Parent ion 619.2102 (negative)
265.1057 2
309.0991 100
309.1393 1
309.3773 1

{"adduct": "[2M-H]-", "formula": "C15H19ClN2O3", "instrument": "Bruker timsTOF Pro 2", "collision_energy": "40 eV", "ccs": "272.5"}
